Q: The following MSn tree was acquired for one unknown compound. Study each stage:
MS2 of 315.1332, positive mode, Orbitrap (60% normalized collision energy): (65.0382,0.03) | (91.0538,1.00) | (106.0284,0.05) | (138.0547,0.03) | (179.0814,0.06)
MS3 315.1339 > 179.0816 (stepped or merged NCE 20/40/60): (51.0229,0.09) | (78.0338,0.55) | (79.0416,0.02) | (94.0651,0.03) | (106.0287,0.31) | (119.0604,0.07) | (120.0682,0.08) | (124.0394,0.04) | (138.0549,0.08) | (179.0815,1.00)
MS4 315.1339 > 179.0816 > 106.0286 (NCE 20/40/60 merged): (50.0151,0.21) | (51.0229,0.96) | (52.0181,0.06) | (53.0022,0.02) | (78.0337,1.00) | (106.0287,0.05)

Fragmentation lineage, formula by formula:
C17H19N2O4+ -(C8H8O2)-> C9H11N2O2+
Anyone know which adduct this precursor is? [M+H]+
Proposed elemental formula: C17H18N2O4
Tentative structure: COC(=O)C(=Cc1cnc(C)n1Cc1ccccc1)CC(=O)O
